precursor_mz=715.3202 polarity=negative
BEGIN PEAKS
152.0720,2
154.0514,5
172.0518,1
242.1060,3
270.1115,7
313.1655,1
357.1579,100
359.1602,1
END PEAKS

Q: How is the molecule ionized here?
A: [2M-H]-
Q: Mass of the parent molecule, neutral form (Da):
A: 358.1641
Q: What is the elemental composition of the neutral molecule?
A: C18H22N4O4
Q: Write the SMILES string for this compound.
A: C1CC(C(=O)O)N(C(=O)c2nnn(-c3ccc(OC(C)C)cc3)c2C)C1
Q: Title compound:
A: 1-{5-methyl-1-[4-(propan-2-yloxy)phenyl]-1H-1,2,3-triazole-4-carbonyl}pyrrolidine-2-carboxylic acid
Q: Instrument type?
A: Bruker timsTOF Pro 2
Q: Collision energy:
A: 20/40/60 eV combined
Q: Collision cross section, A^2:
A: 262.1
